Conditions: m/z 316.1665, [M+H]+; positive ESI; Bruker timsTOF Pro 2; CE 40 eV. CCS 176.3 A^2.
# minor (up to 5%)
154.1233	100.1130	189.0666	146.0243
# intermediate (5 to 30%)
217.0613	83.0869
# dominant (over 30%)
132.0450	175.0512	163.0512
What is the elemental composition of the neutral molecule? C17H21N3O3
Precursor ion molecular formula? C17H22N3O3+
What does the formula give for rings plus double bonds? 9
Substructures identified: amide; benzene ring; pyrrolidine; pyrimidine
SMILES: CC1(C)CCCN1C(=O)CCn1c(=O)[nH]c(=O)c2ccccc21
